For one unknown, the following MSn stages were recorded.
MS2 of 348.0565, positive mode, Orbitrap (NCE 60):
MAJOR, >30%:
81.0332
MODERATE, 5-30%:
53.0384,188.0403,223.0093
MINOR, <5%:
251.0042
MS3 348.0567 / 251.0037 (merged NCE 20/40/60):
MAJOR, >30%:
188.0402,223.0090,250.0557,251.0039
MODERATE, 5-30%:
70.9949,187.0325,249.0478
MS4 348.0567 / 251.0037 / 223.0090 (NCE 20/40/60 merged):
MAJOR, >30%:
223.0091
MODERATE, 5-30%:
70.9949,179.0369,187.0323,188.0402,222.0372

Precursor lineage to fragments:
C16H15ClN3O2S+, minus C5H7NO gives C11H8ClN2OS+, minus CO gives C10H8ClN2S+
Precursor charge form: [M+H]+. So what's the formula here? C16H14ClN3O2S. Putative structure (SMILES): O=C(Cc1csc(Nc2cccc(Cl)c2)n1)NCc1ccco1.
